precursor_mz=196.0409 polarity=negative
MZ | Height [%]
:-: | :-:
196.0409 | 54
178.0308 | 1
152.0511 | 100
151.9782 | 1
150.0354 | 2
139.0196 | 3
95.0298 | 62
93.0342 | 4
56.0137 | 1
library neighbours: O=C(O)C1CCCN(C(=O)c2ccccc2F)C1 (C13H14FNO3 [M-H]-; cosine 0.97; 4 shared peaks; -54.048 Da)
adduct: [M-H]-
candidate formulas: C5H7N7S (-1.0 ppm), C4H9ClFN5O (+1.1 ppm), C6H13Cl2N3 (-2.4 ppm), C12H7NO2 (+2.5 ppm), C9H8FNO3 (-3.3 ppm); 6 CHNOPSFCl formulas within 5 ppm
formula: C9H8FNO3
precursor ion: C9H7FNO3-
name: p-Fluorohippuric acid
smiles: O=C(O)CNC(=O)c1ccc(F)cc1
instrument: Orbitrap ID-X
collision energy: 20% (normalized)
